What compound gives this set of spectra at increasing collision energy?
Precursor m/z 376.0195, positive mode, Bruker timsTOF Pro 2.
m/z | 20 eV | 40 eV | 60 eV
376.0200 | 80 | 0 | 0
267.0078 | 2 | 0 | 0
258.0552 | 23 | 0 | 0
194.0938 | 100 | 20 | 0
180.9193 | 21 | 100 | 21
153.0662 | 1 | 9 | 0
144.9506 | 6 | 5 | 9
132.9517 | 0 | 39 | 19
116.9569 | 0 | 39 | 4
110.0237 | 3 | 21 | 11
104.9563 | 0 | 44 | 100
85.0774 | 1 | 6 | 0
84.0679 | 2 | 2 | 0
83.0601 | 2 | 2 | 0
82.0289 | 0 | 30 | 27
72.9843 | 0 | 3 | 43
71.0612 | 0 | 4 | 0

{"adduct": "[M+H]+", "fragments": "258.0552 C9H12N3O4S+; 194.0938 C9H12N3O2+; 180.9193 C4H2ClO2S2+; 110.0237 C5H4NO2+; 82.0289 C4H4NO+", "formula": "C13H14ClN3O4S2", "smiles": "Cc1cc(C(=O)N2CCN(S(=O)(=O)c3ccc(Cl)s3)CC2)on1"}
